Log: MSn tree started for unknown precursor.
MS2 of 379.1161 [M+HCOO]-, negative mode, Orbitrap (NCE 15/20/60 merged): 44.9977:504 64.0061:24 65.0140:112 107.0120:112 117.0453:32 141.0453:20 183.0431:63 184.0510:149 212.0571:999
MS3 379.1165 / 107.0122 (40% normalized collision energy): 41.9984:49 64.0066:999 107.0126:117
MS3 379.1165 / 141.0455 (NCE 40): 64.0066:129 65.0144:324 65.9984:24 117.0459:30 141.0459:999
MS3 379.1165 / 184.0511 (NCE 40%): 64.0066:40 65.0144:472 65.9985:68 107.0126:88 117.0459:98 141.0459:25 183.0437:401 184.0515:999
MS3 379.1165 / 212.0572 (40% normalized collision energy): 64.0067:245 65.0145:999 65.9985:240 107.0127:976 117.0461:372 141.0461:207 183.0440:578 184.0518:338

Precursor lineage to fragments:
C18H15N6O4-, minus C8H9NO3 gives C10H6N5O-
Best-fit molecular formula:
C17H14N6O2
Enter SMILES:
O=c1c2nnn(-c3ccccc3)c2ncn1Cc1cnoc1C1CC1
